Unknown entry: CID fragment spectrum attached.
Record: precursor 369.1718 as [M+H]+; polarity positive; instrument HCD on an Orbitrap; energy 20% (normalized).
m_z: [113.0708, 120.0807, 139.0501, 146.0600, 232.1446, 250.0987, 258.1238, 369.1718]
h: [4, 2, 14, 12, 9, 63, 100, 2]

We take [M+H]+, so the intact neutral weighs 369.1718 - 1.0073 = 368.1645 Da.
Entry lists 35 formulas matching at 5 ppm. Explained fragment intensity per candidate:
C20H21FN4O2 -0.9 ppm, 100%
C15H24N6O3S +4.0 ppm, 100%
C17H22F2N4O3 -4.0 ppm, 100%
Fragment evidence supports C20H21FN4O2 and C15H24N6O3S equally; accepted formula C20H21FN4O2 at -0.9 ppm with RDBE 12.
Identify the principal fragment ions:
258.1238 C14H16N3O2+, loss of C6H6FN
250.0987 C12H13FN3O2+, loss of C8H9N
232.1446 C13H18N3O+, loss of C7H4FNO
146.0600 C9H8NO+, loss of C11H14FN3O
139.0501 C6H7N2O2+, loss of C14H15FN2
What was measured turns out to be O=C(Nc1ccc(F)cc1)NC1CCN(C(=O)N2CCc3ccccc32)C1, i.e. C20H21FN4O2.
